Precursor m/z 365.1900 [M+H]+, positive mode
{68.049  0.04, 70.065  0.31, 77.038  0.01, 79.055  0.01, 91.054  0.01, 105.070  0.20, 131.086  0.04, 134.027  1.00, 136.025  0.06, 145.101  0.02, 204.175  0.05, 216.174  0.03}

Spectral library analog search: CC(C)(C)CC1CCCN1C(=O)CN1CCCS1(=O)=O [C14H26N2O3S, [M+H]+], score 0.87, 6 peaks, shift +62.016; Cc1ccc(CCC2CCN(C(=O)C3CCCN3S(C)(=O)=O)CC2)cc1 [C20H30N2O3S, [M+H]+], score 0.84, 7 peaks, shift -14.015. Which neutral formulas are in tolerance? C9H24ClF3N10 (+0.3 ppm), C19H28N2O3S (+1.8 ppm), C15H28N2O8 (-5.1 ppm), C12H25FN8O2S (+6.0 ppm); 57 CHNOPSFCl formulas within 10 ppm. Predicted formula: C19H28N2O3S. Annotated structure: Cc1ccc(CCC2CCN(C(=O)CN3CCCS3(=O)=O)CC2)cc1. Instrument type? Bruker timsTOF Pro 2. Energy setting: 60 eV. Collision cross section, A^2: 195.0.
